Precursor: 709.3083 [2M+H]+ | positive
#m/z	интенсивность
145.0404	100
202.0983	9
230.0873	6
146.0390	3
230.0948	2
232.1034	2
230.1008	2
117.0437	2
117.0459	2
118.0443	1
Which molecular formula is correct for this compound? C19H19FN4O2
Structure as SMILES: CCN(CC(=O)NCc1ccc(F)cc1)C(=O)c1ccc2[nH]cnc2c1
MS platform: Bruker timsTOF Pro 2
CE: 60 eV
CCS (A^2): 252.5
